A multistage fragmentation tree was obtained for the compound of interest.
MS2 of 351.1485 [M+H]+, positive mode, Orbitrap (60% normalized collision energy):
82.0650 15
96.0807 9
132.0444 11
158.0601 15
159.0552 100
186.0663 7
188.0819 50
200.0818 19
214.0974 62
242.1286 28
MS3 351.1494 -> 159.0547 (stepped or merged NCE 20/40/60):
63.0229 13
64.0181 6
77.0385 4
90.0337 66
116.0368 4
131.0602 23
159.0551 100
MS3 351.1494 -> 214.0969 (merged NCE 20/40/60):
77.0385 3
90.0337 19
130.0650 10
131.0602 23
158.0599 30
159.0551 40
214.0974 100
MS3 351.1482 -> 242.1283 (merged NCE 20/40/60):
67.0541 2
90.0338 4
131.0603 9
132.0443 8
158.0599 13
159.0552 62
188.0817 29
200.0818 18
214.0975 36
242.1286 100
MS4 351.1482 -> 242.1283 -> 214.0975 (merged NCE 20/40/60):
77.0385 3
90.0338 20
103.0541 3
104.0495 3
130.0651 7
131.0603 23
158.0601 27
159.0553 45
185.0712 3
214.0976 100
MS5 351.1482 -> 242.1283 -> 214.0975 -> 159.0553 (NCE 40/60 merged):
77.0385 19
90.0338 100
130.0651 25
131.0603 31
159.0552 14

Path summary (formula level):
C16H23N4O3S+ -(C4H11NO2S)-> C12H12N3O+
C16H23N4O3S+ -(C2H7NO2S)-> C14H16N3O+ -(C2H4)-> C12H12N3O+ -(C3H5N)-> C9H7N2O+
Q: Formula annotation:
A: C16H22N4O3S
Q: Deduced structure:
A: CN(C1CCCN(c2nc3ccccc3c(=O)n2C)C1)S(C)(=O)=O
